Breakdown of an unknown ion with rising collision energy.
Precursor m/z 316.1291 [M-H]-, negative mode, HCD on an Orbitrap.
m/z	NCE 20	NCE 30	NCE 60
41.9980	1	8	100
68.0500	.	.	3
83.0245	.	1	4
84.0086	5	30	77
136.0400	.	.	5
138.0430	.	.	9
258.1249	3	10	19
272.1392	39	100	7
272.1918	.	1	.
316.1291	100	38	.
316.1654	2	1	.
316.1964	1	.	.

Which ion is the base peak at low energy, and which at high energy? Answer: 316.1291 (C16H18N3O4-) and 41.9980 (CNO-), respectively.
FRAGMENTS: 272.1392 C15H18N3O2-, 258.1249 C14H16N3O2-, 84.0086 C3H2NO2-, 41.9980 CNO-
FORMULA: C16H19N3O4
SMILES: O=C(O)CN1C(=O)NC2(CCN(Cc3ccccc3)CC2)C1=O
